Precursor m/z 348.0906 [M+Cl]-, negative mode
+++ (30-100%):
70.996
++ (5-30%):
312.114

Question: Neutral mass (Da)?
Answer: 313.1209
Question: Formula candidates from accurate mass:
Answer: C12H16F5N3O (-0.5 ppm), C12H19N5O3S (+1.1 ppm), C10H21F2N5S2 (+1.8 ppm), C9H20FN5O4S (-2.6 ppm); 19 CHNOPSFCl formulas within 5 ppm
Question: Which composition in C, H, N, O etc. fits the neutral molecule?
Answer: C12H19N5O3S
Question: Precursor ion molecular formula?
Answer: C12H19ClN5O3S-
Question: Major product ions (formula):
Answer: 312.114 C12H18N5O3S-
Question: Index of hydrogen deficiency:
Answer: 6
Question: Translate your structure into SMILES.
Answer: Cc1nnsc1C(=O)NCCN1CCN(C(=O)OC)CC1
Question: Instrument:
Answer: Orbitrap ID-X, MSn scans merged into one pseudo-MS2
Question: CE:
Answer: merged NCE 15/20/40/60
